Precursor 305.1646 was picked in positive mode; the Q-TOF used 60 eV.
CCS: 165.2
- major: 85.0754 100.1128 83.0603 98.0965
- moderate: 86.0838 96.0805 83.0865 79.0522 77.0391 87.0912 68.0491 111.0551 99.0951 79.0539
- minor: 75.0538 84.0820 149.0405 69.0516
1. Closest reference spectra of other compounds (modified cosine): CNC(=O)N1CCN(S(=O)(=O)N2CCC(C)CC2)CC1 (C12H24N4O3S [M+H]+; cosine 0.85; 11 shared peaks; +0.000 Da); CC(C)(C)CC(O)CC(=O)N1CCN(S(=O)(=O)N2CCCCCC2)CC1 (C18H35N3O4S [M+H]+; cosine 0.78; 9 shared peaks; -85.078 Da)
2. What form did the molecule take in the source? [M+H]+
3. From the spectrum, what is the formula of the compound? C12H24N4O3S
4. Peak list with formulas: 100.1128 C6H14N+; 85.0754 C4H9N2+; 83.0603 C4H7N2+
5. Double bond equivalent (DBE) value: 3
6. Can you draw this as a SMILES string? CNC(=O)N1CCN(S(=O)(=O)N2CCCCCC2)CC1
